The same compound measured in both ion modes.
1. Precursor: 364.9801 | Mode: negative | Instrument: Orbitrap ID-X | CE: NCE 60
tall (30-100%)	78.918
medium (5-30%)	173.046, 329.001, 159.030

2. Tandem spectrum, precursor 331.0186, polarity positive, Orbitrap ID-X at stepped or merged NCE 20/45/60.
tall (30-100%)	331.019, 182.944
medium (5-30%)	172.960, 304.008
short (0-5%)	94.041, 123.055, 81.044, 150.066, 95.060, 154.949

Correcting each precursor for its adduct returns 330.0107 from 364.9801 as [M+Cl]-, 330.0113 from 331.0186 as [M+H]+.
1. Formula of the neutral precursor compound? C14H11BrN4O
2. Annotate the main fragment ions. from the [M+Cl]- precursor, 329.001 C14H10BrN4O-; 173.046 C8H5N4O-; 159.030 C7H3N4O-; 78.918 Br-
3. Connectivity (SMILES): c1cc(Br)cc(C(=O)Nc2cnc3cc(C)nn3c2)c1
